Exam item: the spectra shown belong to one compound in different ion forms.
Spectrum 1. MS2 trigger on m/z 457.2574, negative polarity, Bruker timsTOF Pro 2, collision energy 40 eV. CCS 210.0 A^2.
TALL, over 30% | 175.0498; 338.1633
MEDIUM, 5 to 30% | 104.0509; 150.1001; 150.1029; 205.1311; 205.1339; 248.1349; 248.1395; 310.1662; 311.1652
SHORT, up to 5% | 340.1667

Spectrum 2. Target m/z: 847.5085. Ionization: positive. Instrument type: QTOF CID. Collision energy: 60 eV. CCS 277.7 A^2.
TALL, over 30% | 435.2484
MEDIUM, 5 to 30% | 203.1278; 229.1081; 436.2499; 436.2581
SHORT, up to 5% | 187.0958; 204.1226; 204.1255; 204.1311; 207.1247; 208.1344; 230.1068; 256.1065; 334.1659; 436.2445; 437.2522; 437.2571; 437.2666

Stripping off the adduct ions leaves 412.2592 from 457.2574 as [M+HCOO]-; 412.2596 from 847.5085 as [2M+Na]+.
From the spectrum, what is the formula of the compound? C22H32N6O2. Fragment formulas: from the [M+HCOO]- precursor, 338.1633 C18H20N5O2-; 310.1662 C17H20N5O-; 205.1339 C12H17N2O-; 175.0498 C9H7N2O2-; 150.1029 C8H12N3-. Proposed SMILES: CCN(CC)C(=O)C(NC(=O)NCCc1nnc2n1CCCCC2)c1ccccc1.
